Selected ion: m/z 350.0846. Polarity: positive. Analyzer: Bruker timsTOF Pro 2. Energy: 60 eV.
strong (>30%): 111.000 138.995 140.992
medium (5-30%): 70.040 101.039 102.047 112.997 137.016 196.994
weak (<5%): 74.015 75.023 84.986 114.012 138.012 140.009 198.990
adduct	[M+H]+
formula	C15H16ClN5OS
smiles	CC(C)(C)n1cnnc1SCc1nnc(-c2cccc(Cl)c2)o1
